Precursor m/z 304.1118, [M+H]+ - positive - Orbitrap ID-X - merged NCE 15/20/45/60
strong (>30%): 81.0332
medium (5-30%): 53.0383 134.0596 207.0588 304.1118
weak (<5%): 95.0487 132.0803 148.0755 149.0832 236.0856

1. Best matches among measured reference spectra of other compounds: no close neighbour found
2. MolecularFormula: C15H17N3O2S
3. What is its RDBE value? 9
4. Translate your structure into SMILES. COc1ccc(C(C)=NNC(=S)NCc2ccco2)cc1
